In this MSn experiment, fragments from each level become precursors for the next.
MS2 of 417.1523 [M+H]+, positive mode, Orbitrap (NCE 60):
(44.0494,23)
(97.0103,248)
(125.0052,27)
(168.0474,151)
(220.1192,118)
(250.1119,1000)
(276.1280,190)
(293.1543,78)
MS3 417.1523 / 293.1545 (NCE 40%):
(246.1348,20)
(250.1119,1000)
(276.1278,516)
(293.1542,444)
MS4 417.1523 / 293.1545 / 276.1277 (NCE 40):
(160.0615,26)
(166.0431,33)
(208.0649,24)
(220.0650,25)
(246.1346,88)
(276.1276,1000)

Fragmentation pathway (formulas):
C19H25N6OS2+, minus C6H4OS gives C13H21N6S+, minus H3N gives C13H18N5S+
{"formula": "C19H24N6OS2", "smiles": "CSc1nc(N2CCCCC2)c2cnn(CCNC(=O)Cc3cccs3)c2n1"}
